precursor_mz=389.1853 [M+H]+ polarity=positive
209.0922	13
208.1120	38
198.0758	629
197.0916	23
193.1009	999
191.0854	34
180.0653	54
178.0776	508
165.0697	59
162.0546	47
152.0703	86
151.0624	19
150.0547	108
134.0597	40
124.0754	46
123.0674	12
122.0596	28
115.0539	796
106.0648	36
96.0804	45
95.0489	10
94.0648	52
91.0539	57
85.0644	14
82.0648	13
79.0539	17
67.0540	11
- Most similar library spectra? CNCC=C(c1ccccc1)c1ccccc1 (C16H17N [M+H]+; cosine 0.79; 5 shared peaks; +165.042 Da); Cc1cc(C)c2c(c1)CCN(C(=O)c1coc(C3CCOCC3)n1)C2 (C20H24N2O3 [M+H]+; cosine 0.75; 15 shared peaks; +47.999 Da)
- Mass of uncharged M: 388.1787
- Top-ranked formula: C24H24N2O3
- Label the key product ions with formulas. 193.1009 C15H13+, 178.0776 C14H10+, 152.0703 C8H10NO2+, 150.0547 C8H8NO2+, 115.0539 C9H7+
- Report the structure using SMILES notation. O=C(c1coc(C2CCOCC2)n1)N1Cc2ccccc2C(c2ccccc2)C1
- Compound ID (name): 2-[2-(oxan-4-yl)-1,3-oxazole-4-carbonyl]-4-phenyl-1,2,3,4-tetrahydroisoquinoline
- Which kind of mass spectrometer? Orbitrap ID-X
- Which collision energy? NCE 45%
